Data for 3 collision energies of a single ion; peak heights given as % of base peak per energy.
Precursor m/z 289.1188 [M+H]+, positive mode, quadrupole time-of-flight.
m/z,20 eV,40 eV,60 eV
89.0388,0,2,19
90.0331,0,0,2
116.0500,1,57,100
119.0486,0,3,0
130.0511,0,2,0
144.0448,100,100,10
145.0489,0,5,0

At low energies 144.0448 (C9H6NO+) dominates the spectrum; 116.0500 (C8H6N+) does so at high energies.
{"fragments": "144.0448 C9H6NO+, 116.0500 C8H6N+", "formula": "C15H16N2O4", "smiles": "O=C(O)CC1COCCN1C(=O)c1cccc2[nH]ccc12"}
